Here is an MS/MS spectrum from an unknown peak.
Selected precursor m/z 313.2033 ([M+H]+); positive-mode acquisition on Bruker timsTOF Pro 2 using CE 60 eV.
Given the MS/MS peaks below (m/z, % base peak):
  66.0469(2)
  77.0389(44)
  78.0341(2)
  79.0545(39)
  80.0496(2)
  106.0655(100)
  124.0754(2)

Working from [M+H]+: M = 313.2033 - 1.0073 = 312.1960 Da.
Elemental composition C18H24N4O (+3.2 ppm, RDBE 9), picked from 18 formulas within 10 ppm.
MS2 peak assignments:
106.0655 C7H8N+, loss of C11H17N3O
77.0389 C6H5+, loss of C12H20N4O
With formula C18H24N4O, the structure that explains the spectrum is CCc1ccnc(C(=O)N2CCC(c3cnn(CC)c3)CC2)c1.
